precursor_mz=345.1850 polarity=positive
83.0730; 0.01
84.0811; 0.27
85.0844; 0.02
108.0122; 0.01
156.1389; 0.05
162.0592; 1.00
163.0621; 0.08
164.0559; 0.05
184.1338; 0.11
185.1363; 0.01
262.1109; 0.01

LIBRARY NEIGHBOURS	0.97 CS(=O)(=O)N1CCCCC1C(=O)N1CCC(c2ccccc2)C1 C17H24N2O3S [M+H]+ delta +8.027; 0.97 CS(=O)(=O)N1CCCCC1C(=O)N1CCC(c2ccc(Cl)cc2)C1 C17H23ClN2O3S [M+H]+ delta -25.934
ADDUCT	[M+H]+
CANDIDATE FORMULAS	C14H22F2N6O2 (+1.4 ppm), C16H28N2O4S (+2.2 ppm), C15H30ClFO5 (+3.3 ppm), C17H29O5P (+7.2 ppm), C13H24N6O5 (-9.0 ppm); 52 CHNOPSFCl formulas within 10 ppm
FORMULA	C16H28N2O4S
FRAGMENTS	184.1338 C10H18NO2+, 162.0592 C6H12NO2S+, 156.1389 C9H18NO+, 84.0811 C5H10N+
SMILES	CS(=O)(=O)N1CCCCC1C(=O)N1CCC(C2CCOCC2)C1
INSTRUMENT	Bruker timsTOF Pro 2
COLLISION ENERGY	40 eV
CCS	182.3
